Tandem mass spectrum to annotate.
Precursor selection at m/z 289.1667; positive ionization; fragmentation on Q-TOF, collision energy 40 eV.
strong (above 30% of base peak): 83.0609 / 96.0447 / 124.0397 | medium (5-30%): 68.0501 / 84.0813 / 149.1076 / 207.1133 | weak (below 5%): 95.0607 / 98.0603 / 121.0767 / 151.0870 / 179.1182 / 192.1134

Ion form [M+H]+; neutral M computed as 289.1667 - 1.0073 = 288.1594.
Formula: C15H20N4O2, +2.8 ppm, RDBE 8 (one of 16 candidates at 10 ppm).
Explaining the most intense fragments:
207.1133 C11H15N2O2+, loss of C4H6N2
149.1076 C9H13N2+, loss of C6H8N2O2
124.0397 C6H6NO2+, loss of C9H15N3
96.0447 C5H6NO+, loss of C10H15N3O
84.0813 C5H10N+, loss of C10H11N3O2; tetrahydropyridinium (piperidine type)
83.0609 C4H7N2+, loss of C11H14N2O2
68.0501 C4H6N+, loss of C11H15N3O2
Explained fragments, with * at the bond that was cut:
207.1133 *C1CCCCN1C(=O)c1oc(C)nc1C
149.1076 *CCCCC(*)c1ccnn1C
124.0397 *C(=O)c1oc(C)nc1C
96.0447 *c1oc(C)nc1C
Structure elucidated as Cc1nc(C)c(C(=O)N2CCCCC2c2ccnn2C)o1; its formula is C15H20N4O2.
